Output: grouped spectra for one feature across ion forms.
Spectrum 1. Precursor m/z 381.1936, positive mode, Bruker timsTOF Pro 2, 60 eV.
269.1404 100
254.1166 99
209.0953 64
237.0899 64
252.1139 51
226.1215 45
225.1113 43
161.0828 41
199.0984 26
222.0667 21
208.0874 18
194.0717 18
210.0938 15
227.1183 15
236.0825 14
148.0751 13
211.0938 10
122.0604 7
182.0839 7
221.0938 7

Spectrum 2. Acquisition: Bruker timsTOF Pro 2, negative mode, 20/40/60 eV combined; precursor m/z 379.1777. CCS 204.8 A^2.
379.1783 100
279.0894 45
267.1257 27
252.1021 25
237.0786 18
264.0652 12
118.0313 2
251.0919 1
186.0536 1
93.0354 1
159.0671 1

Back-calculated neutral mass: 380.1863 from 381.1936 as [M+H]+, 380.1850 from 379.1777 as [M-H]-.
Q: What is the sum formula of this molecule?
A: C21H24N4O3
Q: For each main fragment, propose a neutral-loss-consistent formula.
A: from the [M+H]+ precursor, 269.1404 C15H17N4O+; 252.1139 C15H14N3O+; 225.1113 C13H13N4+; 199.0984 C11H11N4+; 161.0828 C8H9N4+
Q: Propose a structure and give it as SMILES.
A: COc1ccc(-n2c(C)c(C)c3c(NC(=O)C4CCOCC4)ncnc32)cc1
